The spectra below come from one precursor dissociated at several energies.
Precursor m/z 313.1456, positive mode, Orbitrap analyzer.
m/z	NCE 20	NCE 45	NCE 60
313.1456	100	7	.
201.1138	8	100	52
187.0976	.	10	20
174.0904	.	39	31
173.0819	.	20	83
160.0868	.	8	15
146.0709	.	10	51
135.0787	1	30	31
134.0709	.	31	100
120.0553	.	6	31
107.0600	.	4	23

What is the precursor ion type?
[M+H]+
Exercise: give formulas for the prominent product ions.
201.1138 C11H13N4+; 187.0976 C10H11N4+; 173.0819 C9H9N4+; 160.0868 C9H10N3+; 146.0709 C8H8N3+; 120.0553 C6H6N3+
Elemental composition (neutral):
C17H17FN4O
Structure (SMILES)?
Fc1ccc(OCCNc2nccn3nc(C4CC4)cc23)cc1
